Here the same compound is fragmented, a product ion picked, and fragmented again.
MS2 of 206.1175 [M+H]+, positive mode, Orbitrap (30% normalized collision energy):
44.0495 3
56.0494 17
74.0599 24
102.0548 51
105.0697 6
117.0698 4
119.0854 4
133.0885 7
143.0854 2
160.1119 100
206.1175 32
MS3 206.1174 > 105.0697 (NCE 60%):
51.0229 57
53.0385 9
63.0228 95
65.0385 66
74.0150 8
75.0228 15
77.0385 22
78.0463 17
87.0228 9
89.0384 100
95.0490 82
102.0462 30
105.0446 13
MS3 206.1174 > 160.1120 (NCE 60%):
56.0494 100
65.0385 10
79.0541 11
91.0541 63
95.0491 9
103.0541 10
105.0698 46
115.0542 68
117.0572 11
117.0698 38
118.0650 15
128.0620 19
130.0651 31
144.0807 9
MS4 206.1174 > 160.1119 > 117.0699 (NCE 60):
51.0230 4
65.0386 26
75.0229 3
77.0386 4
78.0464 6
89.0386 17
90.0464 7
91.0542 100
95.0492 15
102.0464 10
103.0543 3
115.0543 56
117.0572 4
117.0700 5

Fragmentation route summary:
C12H16NO2+ -(C4H7NO2)-> C8H9+
C12H16NO2+ -(CH2O2)-> C11H14N+ -(C2H5N)-> C9H9+
Formula	C12H15NO2
Smiles	c1cccc2c1CCN(C(C)C(=O)O)C2
